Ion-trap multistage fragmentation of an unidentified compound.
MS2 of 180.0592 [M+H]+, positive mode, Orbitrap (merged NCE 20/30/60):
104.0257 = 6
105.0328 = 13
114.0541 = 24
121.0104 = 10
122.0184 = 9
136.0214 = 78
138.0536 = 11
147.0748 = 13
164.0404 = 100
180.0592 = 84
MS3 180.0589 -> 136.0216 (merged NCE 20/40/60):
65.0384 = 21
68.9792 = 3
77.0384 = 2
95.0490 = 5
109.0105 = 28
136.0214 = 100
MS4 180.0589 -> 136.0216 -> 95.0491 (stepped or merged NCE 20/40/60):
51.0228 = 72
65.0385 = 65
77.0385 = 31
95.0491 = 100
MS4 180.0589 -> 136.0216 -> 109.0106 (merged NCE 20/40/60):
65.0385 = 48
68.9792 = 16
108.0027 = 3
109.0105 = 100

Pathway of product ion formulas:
C8H10N3S+ -(CH4N2)-> C7H6NS+ -(CHN)-> C6H5S+
{"formula": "C8H9N3S", "smiles": "Cn1c(=NN)sc2ccccc21", "name": "Besthorn's hydrazone"}
